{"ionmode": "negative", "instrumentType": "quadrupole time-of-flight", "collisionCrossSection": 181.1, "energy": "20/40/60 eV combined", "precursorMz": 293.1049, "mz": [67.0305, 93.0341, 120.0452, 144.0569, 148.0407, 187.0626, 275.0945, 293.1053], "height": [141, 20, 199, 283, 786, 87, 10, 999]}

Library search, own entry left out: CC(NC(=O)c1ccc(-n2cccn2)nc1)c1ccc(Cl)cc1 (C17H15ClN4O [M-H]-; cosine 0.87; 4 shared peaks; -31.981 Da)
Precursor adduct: [M-H]-
Proposed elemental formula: C16H14N4O2
IHD? 12
Can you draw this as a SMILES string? O=C(NCc1cccc(O)c1)c1ccc(-n2cccn2)nc1
